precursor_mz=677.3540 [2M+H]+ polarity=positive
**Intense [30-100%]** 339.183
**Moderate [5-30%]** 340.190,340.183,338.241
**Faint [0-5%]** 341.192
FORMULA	C19H22N4O2
FRAGMENTS	339.183 C19H23N4O2+
INSTRUMENT	Bruker timsTOF Pro 2
COLLISION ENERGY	20 eV
CCS	250.7
